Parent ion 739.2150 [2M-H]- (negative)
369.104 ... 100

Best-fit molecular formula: C18H18N4O3S. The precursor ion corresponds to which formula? C36H35N8O6S2-. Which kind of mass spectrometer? Bruker timsTOF Pro 2. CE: 40 eV. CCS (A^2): 254.7.
